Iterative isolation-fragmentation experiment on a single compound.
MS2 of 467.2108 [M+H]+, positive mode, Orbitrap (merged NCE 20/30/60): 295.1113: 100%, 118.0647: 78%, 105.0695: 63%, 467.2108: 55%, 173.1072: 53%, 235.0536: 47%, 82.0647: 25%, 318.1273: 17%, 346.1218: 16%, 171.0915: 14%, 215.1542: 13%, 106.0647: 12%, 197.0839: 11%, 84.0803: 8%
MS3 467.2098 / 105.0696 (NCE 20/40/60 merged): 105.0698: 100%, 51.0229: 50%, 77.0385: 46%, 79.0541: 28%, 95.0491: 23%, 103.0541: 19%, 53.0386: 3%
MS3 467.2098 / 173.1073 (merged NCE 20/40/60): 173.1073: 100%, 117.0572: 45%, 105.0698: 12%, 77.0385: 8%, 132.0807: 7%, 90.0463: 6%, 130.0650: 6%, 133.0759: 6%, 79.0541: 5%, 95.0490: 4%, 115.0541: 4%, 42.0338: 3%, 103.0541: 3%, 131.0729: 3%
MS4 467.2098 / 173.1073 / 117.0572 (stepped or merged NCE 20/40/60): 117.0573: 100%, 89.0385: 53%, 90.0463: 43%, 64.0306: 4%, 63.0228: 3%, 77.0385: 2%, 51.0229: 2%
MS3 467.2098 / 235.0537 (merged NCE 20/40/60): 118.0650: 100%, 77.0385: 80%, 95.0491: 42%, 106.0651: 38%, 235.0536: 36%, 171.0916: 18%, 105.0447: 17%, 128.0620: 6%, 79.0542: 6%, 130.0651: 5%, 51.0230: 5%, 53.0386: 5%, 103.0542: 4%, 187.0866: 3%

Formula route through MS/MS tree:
C25H31N4O3S+, minus C17H22N4O3S gives C8H9+
C25H31N4O3S+, minus C14H18N2O3S gives C11H13N2+
C25H31N4O3S+, minus C14H20N2O gives C11H11N2O2S+
FORMULA	C25H30N4O3S
NAME	1-[(3,5-dimethyl-1-phenyl-1H-pyrazol-4-yl)sulfonyl]-N-(2-phenylethyl)piperidine-4-carboxamide
SMILES	n1c(C)c(S(=O)(=O)N2CCC(C(=O)NCCc3ccccc3)CC2)c(C)n1-c1ccccc1
